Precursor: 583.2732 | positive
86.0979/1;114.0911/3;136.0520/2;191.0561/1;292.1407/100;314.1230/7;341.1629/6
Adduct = [2M+H]+
Neutral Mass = 291.1331
Formula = C13H17N5O3
Precursor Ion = C26H35N10O6+
Rdbe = 8
Smiles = COc1cc(-c2noc(C3CN(C)CC(C)O3)n2)ncn1
Instrument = Bruker timsTOF Pro 2
Collision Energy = 20/40 eV combined
Ccs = 234.3
